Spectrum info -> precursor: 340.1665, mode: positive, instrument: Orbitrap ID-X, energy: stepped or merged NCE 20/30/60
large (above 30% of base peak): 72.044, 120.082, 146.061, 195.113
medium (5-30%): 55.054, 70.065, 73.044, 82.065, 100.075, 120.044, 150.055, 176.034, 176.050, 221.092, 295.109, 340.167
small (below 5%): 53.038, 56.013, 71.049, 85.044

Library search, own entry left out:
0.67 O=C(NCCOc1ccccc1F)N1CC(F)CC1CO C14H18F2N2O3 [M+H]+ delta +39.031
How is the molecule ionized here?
[M+H]+
Suggest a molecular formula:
C16H22FN3O4
Which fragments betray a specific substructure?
70.065 = pyrrolinium (proline/pyrrolidine immonium)
Which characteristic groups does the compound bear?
amide, alcohol, methoxy, urea, benzene ring, pyrrolidine
Canonical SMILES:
COc1cc(C(=O)N(C)C)ccc1NC(=O)N1CCC(F)(CO)C1
